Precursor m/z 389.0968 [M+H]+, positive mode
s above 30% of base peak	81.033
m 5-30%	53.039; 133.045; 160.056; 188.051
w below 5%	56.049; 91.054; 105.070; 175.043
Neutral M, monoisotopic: 388.0893. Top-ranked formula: C19H17FN2O4S. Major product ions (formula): 188.051 C11H7FNO+, 160.056 C10H7FN+, 81.033 C5H5O+. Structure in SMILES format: O=C(c1cc(-c2ccc(F)cc2)c[nH]1)N1CC(S(=O)(=O)Cc2ccco2)C1. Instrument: Orbitrap ID-X. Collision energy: NCE 60.
